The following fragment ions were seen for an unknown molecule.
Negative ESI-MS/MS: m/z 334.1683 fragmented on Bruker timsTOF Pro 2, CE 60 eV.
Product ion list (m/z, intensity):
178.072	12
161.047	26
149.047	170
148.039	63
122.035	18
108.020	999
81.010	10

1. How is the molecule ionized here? [M-H]-
2. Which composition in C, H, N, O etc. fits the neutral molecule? C16H22FN5O2
3. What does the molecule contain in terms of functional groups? amide
4. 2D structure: C(F)(CC1CCCCC1)C(=O)NCCc1nnc2c(=O)[nH]ccn12
